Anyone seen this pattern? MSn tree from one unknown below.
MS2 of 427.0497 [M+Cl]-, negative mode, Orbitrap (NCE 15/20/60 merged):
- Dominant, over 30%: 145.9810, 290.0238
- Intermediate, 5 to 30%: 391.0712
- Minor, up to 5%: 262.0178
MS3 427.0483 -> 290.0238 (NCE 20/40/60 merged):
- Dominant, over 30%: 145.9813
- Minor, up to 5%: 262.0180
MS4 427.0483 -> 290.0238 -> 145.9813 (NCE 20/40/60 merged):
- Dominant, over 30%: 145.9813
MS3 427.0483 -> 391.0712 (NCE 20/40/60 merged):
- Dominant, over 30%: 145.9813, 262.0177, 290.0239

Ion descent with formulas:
C16H14Cl2FN6O3- -(ClH)-> C16H13ClFN6O3-
{"formula": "C16H14ClFN6O3", "class": "Azoles / Tetrazoles", "smiles": "NC(CC(=O)O)Cn1nnc(-c2ccc(Oc3ncc(Cl)cc3F)cc2)n1"}
